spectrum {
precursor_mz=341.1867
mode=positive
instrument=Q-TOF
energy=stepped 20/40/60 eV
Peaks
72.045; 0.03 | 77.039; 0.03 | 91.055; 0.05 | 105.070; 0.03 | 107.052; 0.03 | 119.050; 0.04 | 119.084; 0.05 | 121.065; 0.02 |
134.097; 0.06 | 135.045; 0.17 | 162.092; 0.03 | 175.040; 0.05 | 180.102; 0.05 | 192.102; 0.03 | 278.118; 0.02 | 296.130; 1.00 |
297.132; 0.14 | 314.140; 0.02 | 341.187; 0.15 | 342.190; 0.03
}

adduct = [M+H]+
candidate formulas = C20H24N2O3 (+2.1 ppm), C10H25FN8O2S (-3.2 ppm), C11H29N6O2PS (-4.7 ppm), C20H27ClF2 (+7.3 ppm); 41 CHNOPSFCl formulas within 10 ppm
formula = C20H24N2O3
fragments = 296.130 C18H18NO3+; 135.045 C8H7O2+; 134.097 C9H12N+
smiles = Cc1ccc(NC(=O)COc2cc(C(=O)N(C)C)ccc2C)cc1C
name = 3-{[(3,4-dimethylphenyl)carbamoyl]methoxy}-N,N,4-trimethylbenzamide
